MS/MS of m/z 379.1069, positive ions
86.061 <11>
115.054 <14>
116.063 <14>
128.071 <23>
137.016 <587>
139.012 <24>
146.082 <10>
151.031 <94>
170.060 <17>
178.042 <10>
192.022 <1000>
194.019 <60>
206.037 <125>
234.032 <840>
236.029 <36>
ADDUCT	[M+H]+
CANDIDATE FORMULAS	C9H12F6N8O2 (+2.3 ppm), C11H18F4N4O4S (+3.0 ppm), C18H19ClN2O5 (+3.6 ppm), C13H22N4O5S2 (-9.4 ppm); 153 CHNOPSFCl formulas within 10 ppm
FORMULA	C18H19ClN2O5
PRECURSOR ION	C18H20ClN2O5+
FRAGMENTS	234.032 C12H9ClNO2+; 206.037 C11H9ClNO+; 192.022 C10H7ClNO+
SMILES	O=C(CCc1ncc(-c2ccccc2Cl)o1)N1CCOC(CC(=O)O)C1
INSTRUMENT	Bruker timsTOF Pro 2
COLLISION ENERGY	40 eV
CCS	191.3
